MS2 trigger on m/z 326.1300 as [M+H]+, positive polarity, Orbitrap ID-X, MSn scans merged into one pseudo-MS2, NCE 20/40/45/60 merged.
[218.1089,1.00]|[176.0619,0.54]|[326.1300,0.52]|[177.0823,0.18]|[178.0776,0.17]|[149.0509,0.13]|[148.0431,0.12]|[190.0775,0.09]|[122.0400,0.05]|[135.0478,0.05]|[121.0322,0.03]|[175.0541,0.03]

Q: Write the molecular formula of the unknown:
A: C18H16FN3O2
Q: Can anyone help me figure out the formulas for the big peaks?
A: 218.1089 C12H13FN3+, 190.0775 C10H9FN3+, 178.0776 C9H9FN3+, 176.0619 C9H7FN3+, 149.0509 C8H6FN2+, 148.0431 C8H5FN2+
Q: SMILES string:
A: CN(CC1COc2ccccc2O1)c1ncnc2ccc(F)cc12
